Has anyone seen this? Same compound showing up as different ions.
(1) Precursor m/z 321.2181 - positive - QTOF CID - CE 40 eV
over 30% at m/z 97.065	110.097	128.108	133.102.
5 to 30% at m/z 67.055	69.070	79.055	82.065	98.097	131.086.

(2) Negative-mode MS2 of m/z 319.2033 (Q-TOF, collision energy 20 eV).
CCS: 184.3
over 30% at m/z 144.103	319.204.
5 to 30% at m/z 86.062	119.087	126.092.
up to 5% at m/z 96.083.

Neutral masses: 320.2108 from 321.2181 as [M+H]+; 320.2106 from 319.2033 as [M-H]-.
formula: C18H28N2O3
fragments: from the [M+H]+ precursor, 133.102 C10H13+, 128.108 C7H14NO+, 110.097 C7H12N+, 97.065 C6H9O+, 67.055 C5H7+
smiles: Cc1cccc(C)c1CCNC(=O)N(C)CC1(O)CCOCC1
